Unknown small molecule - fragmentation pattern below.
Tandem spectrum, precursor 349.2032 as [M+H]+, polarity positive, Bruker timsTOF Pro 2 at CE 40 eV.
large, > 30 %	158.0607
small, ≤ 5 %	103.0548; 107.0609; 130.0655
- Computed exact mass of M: 348.1950
- Top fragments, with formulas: 158.0607 C10H8NO+, 130.0655 C9H8N+, 107.0609 C6H7N2+
- Interpret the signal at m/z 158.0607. C10H8NO+
- Chemical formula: C21H24N4O
- SMILES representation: CN(C(=O)c1cn(C)c2ccccc12)C1CCN(c2ccccn2)CC1
